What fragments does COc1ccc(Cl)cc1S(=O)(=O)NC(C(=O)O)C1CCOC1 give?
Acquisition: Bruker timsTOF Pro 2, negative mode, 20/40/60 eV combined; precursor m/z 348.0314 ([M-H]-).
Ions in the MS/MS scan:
m/z:
77.9659 111.0012 140.9986 141.0113 204.9731 219.9850 348.0317
RelativeIntensity:
4 75 8 37 78 33 100
label:
[NO2S-] [C6H4Cl-] - [C7H6ClO-] [C7H6ClO3S-] [C7H7ClNO3S-] [C13H15ClNO6S-]
Ion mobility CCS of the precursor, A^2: 172.7
